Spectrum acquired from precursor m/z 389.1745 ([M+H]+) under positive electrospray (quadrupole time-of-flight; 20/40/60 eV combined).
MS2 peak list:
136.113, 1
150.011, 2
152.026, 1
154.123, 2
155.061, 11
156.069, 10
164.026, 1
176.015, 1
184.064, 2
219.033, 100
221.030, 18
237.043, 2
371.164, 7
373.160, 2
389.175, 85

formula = C20H25ClN4O2
smiles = c1c(C(=O)N2CCC3(CC2)COC(CN)C3)nn(-c2ccccc2Cl)c1C
